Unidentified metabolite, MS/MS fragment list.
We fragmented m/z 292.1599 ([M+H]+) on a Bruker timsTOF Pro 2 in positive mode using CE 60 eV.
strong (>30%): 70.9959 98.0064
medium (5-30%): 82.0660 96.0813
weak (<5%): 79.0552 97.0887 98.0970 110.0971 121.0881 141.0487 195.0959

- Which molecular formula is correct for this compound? C14H21N5S
- Best-matching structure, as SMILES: Cc1nc(C)n(CC2CCCCN2Cc2cscn2)n1
